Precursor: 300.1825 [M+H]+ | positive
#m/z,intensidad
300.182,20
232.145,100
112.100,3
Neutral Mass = 299.1746
Formula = C16H21N5O
Fragments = 232.145 C13H18N3O+, 112.100 C6H12N2+
Smiles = c1ccnc(C(=O)N2CCN(CC)C(c3ncc[nH]3)C2)c1C
Instrument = Bruker timsTOF Pro 2
Collision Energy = 20 eV
Ccs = 165.9
